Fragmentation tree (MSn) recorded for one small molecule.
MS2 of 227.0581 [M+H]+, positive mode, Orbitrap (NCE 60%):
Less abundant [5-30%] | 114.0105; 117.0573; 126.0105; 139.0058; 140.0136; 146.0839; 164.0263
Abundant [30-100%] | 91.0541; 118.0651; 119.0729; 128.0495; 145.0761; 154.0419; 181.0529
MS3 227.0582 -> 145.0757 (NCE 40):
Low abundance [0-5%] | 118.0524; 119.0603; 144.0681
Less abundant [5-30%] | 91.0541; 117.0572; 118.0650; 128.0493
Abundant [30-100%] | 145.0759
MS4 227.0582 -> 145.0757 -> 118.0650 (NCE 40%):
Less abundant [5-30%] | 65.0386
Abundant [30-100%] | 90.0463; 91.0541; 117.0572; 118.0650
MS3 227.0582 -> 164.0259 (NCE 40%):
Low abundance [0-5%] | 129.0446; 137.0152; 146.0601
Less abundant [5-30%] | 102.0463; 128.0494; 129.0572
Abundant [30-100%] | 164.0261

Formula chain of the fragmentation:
C10H12ClN2O2+ -(CH3ClO2)-> C9H9N2+ -(CHN)-> C8H8N+
C10H12ClN2O2+ -(CH5NO2)-> C9H7ClN+
1. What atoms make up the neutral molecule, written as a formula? C10H11ClN2O2
2. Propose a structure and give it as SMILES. O=C(O)c1ccc(Cl)c(N2CCCC2)n1
